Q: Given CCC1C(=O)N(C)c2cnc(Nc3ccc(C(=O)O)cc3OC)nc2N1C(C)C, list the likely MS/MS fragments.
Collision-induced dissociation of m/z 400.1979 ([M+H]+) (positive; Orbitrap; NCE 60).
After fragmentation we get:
tall (above 30% of base peak): 314.088	326.125	358.151
medium (5-30%): 270.099	282.135	328.104	329.112
short (below 5%): 284.115	286.094	296.078	314.161	327.109
